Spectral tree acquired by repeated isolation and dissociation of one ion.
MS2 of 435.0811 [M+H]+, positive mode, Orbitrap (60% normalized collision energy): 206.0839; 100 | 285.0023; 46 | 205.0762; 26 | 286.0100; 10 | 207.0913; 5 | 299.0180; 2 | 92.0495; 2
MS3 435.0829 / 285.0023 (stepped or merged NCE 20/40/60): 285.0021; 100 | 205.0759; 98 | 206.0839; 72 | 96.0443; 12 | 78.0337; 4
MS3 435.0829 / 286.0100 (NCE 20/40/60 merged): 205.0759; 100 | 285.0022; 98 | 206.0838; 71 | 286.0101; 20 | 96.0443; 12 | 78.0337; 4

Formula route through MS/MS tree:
C22H20BrN4O+, minus C8H10N2O gives C14H10BrN2+
C22H20BrN4O+, minus C8H9N2O gives C14H11BrN2+
Determine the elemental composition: C22H19BrN4O. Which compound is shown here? 3-[2-(4-BROMOPHENYL)IMIDAZO[1,2-A]PYRIDIN-3-YL]-N-[(PYRIDIN-3-YL)METHYL]PROPANAMIDE. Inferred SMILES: O=C(CCc1c(-c2ccc(Br)cc2)nc2ccccn12)NCc1cccnc1.
